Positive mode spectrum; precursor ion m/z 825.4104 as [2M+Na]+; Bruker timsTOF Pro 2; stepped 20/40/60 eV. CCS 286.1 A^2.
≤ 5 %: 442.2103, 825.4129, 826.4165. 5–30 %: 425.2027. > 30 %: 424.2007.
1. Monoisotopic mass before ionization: 401.2103
2. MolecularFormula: C25H27N3O2
